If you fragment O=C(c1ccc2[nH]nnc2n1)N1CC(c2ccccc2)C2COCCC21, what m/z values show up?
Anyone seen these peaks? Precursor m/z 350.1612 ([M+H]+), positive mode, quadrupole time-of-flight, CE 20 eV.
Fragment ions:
Dominant, 30-100%: 148.0510; 169.1020 [C13H13+]; 176.0574 [C7H6N5O+]; 204.1389 [C13H18NO+]; 322.1556; 350.1616 [C19H20N5O2+] | Intermediate, 5-30%: 117.0705 [C9H9+]; 119.0246; 141.0702 [C11H9+]; 143.0861 [C11H11+]; 157.1014 [C12H13+]; 187.1128 [C13H15O+]; 202.1234 [C13H16NO+]
CCS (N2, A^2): 186.8
